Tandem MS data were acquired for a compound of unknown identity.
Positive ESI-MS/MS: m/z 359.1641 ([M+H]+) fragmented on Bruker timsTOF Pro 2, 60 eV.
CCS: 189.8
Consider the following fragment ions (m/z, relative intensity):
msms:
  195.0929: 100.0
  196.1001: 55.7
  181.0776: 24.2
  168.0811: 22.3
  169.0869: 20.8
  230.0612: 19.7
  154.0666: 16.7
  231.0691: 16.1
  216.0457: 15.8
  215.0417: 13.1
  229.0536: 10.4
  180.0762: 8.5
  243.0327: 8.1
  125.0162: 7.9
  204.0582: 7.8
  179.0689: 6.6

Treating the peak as [M+H]+ leaves a neutral of 359.1641 - 1.0073 = 358.1568 Da.
Against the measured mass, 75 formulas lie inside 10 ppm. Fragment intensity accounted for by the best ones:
C17H22N6OS -2.1 ppm, 78%
C19H23ClN4O +2.2 ppm, 86%
C18H23N4O2P +2.7 ppm, 86%
C17H19FN6O2 +4.1 ppm, 86%
Candidates C19H23ClN4O and C18H23N4O2P explain the spectrum equally; C19H23ClN4O is correct (+2.2 ppm, RDBE 10).
Explained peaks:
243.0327 C13H8ClN2O+, loss of C6H16N2
231.0691 C13H12ClN2+, loss of C6H12N2O
229.0536 C13H10ClN2+, loss of C6H14N2O
196.1001 C13H12N2+, loss of C6H12ClN2O
125.0162 C7H6Cl+, loss of C12H18N4O; chlorobenzyl
We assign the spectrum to 1-{1-[1-(3-chloro-4-methylphenyl)-5-cyclopropyl-1H-pyrazole-4-carbonyl]pyrrolidin-3-yl}methanamine, formula C19H23ClN4O, SMILES Cc1ccc(-n2ncc(C(=O)N3CCC(CN)C3)c2C2CC2)cc1Cl.
